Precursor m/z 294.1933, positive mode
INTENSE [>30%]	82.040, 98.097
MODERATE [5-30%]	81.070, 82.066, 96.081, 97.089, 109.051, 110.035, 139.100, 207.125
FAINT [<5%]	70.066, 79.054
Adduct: [M+H]+
Neutral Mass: 293.1852
Formula: C14H23N5O2
Smiles: C1COCCN1CC1CCCCN1C(=O)Cc1nc[nH]n1
Name: 1-{2-[(morpholin-4-yl)methyl]piperidin-1-yl}-2-(1H-1,2,4-triazol-3-yl)ethan-1-one
Instrument: Bruker timsTOF Pro 2
Collision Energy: 60 eV
Ccs: 164.8
